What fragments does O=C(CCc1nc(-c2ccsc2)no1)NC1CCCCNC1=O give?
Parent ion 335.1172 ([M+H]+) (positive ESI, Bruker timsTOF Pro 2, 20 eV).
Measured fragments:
[84.081 13; 129.103 35; 179.028 61; 207.023 100; 211.108 75; 317.106 17; 335.118 55]
